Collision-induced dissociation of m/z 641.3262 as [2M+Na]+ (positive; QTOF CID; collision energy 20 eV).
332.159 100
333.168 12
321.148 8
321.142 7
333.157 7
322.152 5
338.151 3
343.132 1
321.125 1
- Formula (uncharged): C15H23N3O4
- Which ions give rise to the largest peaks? 332.159 C15H23N3NaO4+
